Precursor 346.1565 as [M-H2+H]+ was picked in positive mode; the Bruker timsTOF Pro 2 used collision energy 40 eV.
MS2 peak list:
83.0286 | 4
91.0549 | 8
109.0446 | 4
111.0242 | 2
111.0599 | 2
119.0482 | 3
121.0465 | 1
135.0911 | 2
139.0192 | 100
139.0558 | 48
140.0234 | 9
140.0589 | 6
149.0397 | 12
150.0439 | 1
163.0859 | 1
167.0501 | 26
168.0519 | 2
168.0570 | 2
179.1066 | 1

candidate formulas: C18H22FN3O3 (+1.0 ppm), C16H22ClN7 (+6.8 ppm), C10H23F2N5O6 (+9.3 ppm), C13H20F3N7O (-9.4 ppm); 48 CHNOPSFCl formulas within 10 ppm
formula: C18H22FN3O3
fragments: 167.0501 C9H8FO2+, 149.0397 C9H6FO+, 139.0558 C8H8FO+, 139.0192 C7H4FO2+, 109.0446 C7H6F+
groups: amide; benzene ring; pyrazole; aryl fluoride
smiles: CCOc1c(F)cccc1C(=O)NC1CCOC1c1cnn(C)c1C
name: N-[(2R,3S)-2-(1,5-dimethyl-1H-pyrazol-4-yl)oxolan-3-yl]-2-ethoxy-3-fluorobenzamide
